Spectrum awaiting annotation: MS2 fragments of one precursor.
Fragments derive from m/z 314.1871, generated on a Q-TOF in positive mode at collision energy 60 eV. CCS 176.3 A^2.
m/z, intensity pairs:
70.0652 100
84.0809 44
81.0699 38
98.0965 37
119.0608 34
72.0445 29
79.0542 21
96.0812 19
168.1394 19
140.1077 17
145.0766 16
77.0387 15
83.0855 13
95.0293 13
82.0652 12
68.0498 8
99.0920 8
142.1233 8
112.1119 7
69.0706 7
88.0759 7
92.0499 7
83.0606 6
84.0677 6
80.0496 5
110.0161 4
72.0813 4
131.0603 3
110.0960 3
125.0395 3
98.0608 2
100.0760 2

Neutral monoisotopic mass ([M+H]+): 314.1871 - 1.0073 = 313.1798 Da
Mass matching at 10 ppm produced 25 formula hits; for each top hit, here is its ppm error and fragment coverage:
C15H24FN3O3 -1.1 ppm, 96%
C18H23N3O2 +2.5 ppm, 98%
C11H20FN9O +7.5 ppm, 100%
C15H27N3O2S -8.2 ppm, 93%
C13H21F2N7 -9.0 ppm, 83%
Result: C18H23N3O2 (+2.5 ppm, RDBE 9). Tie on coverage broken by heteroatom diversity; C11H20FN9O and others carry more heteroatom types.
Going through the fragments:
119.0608 C7H7N2+, loss of C11H17NO2
98.0965 C6H12N+, loss of C12H12N2O2
84.0809 C5H10N+, loss of C13H14N2O2
81.0699 C6H9+, loss of C12H15N3O2
70.0652 C4H8N+, loss of C14H16N2O2
Cleaved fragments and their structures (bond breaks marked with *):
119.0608 *n1cnc2ccccc21
81.0699 *C1CCCCC1*
Our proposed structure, CC(C(=O)N1CCOC2CCCCC21)n1cnc2ccccc21, matches the formula C18H23N3O2.
